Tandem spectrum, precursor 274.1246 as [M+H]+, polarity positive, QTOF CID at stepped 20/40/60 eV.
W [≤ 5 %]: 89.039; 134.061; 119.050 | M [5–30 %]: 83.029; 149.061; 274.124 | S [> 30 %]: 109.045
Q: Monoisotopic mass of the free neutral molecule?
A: 273.1165
Q: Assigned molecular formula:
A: C16H16FNO2
Q: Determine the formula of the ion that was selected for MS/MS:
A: C16H17FNO2+
Q: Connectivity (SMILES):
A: COCc1cccc(C(=O)NCc2ccc(F)cc2)c1
Q: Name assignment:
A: N-[(4-fluorophenyl)methyl]-3-(methoxymethyl)benzamide
